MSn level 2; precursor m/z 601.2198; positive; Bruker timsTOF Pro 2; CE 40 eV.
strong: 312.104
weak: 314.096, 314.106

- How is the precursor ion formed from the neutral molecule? [2M+Na]+
- What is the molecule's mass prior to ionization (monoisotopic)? 289.1148
- Molecular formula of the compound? C13H20FNO3S
